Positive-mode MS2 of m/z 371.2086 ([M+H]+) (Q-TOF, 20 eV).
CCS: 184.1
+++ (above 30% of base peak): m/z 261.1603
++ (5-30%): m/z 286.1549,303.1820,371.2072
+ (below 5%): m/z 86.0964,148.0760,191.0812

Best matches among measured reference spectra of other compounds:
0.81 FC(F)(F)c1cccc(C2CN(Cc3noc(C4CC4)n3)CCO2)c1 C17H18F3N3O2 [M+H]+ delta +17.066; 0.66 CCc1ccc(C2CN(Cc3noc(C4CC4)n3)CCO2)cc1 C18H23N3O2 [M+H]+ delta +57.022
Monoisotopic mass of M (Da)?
370.2005
Determine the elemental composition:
C20H26N4O3
Q: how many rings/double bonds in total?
10
Predicted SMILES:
c12ccccc1OC(C(=O)NC(CC)CC)CN2Cc1noc(C2CC2)n1
